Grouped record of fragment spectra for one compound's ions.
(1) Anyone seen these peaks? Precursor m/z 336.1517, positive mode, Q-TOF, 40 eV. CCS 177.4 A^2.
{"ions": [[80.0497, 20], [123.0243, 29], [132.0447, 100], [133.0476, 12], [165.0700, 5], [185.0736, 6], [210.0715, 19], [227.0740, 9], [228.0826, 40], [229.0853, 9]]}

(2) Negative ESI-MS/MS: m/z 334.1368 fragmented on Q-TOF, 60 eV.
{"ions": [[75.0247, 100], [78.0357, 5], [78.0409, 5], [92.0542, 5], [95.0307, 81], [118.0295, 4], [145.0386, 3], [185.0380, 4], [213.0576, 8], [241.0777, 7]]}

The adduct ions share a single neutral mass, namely 335.1444 from 336.1517 as [M+H]+, 335.1441 from 334.1368 as [M-H]-.
Question: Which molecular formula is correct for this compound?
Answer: C20H18FN3O
Question: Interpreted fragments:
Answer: from the [M+H]+ precursor, 228.0826 C14H11FNO+, 210.0715 C14H9FN+, 132.0447 C8H6NO+, 123.0243 C7H4FO+, 80.0497 C5H6N+
Question: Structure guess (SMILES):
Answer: O=C(Nc1cccc(CNCc2ccncc2)c1)c1cccc(F)c1
Question: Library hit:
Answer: 3-fluoro-N-[3-({[(pyridin-4-yl)methyl]amino}methyl)phenyl]benzamide
